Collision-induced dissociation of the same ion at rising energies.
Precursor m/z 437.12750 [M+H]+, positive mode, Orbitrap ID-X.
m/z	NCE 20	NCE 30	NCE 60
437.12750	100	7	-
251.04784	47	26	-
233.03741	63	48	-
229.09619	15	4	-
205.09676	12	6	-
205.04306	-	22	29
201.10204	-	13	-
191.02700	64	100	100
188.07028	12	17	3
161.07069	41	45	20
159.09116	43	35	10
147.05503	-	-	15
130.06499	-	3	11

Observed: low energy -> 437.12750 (C22H21N4O4S+) base peak; high energy -> 191.02700 (C9H7N2OS+) base peak.
FRAGMENTS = 233.03741 C11H9N2O2S+; 205.09676 C11H13N2O2+; 205.04306 C10H9N2OS+; 201.10204 C12H13N2O+; 191.02700 C9H7N2OS+; 188.07028 C11H10NO2+; 159.09116 C10H11N2+; 147.05503 C8H7N2O+
FORMULA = C22H20N4O4S
SMILES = O=C(CCSc1nc(=O)c2ccccc2[nH]1)NC(Cc1c[nH]c2ccccc12)C(=O)O
NAME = rac-(2S)-3-(1H-indol-3-yl)-2-[3-[(4-oxo-3H-quinazolin-2-yl)sulfanyl]propanoylamino]propanoic acid
